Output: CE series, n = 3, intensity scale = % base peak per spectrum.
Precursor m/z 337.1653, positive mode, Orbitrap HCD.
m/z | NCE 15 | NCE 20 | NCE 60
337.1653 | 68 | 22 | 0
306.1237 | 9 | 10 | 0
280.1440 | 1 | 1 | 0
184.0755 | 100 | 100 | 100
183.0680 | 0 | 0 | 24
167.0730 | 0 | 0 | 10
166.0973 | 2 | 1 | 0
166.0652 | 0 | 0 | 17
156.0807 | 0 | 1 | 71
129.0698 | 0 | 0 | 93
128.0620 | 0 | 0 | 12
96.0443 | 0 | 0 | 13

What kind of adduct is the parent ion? [M+H]+
Best-fit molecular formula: C19H20N4O2
Deduced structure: CCn1ccc(C(=O)N(C)Cc2cccnc2Oc2ccccc2)n1
Chemical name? 1-ETHYL-N-METHYL-N-[(2-PHENOXYPYRIDIN-3-YL)METHYL]-1H-PYRAZOLE-3-CARBOXAMIDE
